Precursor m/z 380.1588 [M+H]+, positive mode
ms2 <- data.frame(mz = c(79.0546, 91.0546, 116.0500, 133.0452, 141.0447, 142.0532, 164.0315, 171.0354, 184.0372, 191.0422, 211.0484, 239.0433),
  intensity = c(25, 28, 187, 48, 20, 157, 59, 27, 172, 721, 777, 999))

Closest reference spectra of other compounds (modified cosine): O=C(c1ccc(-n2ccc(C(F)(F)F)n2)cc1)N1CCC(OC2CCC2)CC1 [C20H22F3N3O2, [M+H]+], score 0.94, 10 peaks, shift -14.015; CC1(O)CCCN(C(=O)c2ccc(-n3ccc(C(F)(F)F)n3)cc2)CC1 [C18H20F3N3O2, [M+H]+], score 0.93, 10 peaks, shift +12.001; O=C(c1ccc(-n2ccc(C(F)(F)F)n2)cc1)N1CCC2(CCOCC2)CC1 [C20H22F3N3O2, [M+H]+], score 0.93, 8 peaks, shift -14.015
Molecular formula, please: C19H20F3N3O2
What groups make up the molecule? amide, alcohol, benzene ring, pyrrolidine, pyrazole, trifluoromethyl
SMILES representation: FC(F)(F)c1ccn(-c2ccc(C(=O)N3CC4CCC(O)CC4C3)cc2)n1
Instrument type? Bruker timsTOF Pro 2
CE: 60 eV
Collision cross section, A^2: 195.2
